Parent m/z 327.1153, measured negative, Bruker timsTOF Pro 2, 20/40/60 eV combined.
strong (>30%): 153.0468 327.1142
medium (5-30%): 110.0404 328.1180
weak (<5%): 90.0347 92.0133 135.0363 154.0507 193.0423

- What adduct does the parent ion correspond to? [M-H]-
- Monoisotopic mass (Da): 328.1223
- PRECURSOR_FORMULA: C18H16FN2O3-
- What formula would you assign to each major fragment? 153.0468 C7H6FN2O-; 110.0404 C6H5FN-
- How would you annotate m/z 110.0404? C6H5FN-
- Neutral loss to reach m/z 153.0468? C11H10O2
- Suggest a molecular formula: C18H17FN2O3
- Calc. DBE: 11
- Identify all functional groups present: amide, benzene ring, aryl fluoride
- Please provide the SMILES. NC(=O)c1ccc(NC(=O)CC2OCCc3ccccc32)cc1F
